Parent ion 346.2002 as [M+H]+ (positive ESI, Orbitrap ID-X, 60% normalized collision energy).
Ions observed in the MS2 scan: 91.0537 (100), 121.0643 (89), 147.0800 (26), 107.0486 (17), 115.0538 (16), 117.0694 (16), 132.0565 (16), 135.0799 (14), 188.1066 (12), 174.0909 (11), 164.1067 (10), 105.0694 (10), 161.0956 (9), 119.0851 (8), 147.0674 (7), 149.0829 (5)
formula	C20H27NO4
diagnostic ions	91.0537 = benzyl/tropylium
smiles	COc1ccc(C(O)C(C)NC(C)C(O)c2ccc(OC)cc2)cc1
